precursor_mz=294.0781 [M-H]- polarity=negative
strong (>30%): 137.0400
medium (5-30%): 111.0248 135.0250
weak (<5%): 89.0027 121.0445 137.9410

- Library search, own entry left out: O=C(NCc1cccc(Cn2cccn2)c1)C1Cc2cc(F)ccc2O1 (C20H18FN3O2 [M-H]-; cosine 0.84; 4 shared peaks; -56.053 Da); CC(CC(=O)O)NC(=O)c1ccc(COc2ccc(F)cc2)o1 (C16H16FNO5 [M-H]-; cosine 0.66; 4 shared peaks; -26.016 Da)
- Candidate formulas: C14H14FNO5 (-0.8 ppm), C8H15FN5O4P (+2.7 ppm), C9H17N3O6S (+5.3 ppm), C17H14ClN3 (-7.6 ppm); 40 CHNOPSFCl formulas within 10 ppm
- Top-ranked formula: C14H14FNO5
- Peak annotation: 135.0250 C8H4FO-; 121.0445 C8H6F-; 111.0248 C6H4FO-; 89.0027 C6HO-
- Predicted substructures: carboxylic acid; amide; benzene ring; morpholine; aryl fluoride
- Which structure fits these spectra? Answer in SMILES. O=C(O)C1COCCN1C(=O)C1Cc2cc(F)ccc2O1
- Which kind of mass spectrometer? Bruker timsTOF Pro 2
- Energy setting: 60 eV
- Collision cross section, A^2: 242.6
